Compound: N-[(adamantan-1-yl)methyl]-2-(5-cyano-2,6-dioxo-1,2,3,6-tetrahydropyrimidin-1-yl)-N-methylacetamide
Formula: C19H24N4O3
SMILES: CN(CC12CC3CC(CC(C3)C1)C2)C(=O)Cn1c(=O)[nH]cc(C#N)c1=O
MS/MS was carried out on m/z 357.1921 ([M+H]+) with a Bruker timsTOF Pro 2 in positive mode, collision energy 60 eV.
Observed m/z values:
93.070	100	C7H9+
107.086	65	C8H11+
81.070	63	C6H9+
79.054	61	C6H7+
91.054	56
77.039	48
149.133	42	C11H17+
121.101	20	C9H13+
95.086	18	C7H11+
80.013	15
107.024	15	C5H3N2O+
67.055	15
CCS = 190.0
